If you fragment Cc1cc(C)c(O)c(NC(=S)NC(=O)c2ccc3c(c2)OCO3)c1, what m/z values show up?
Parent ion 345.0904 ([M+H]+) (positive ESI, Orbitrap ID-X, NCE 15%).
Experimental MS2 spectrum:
strong (>30%): 149.0232
medium (5-30%): 138.0913 166.0498 345.0899
weak (<5%): 180.0477 286.1075
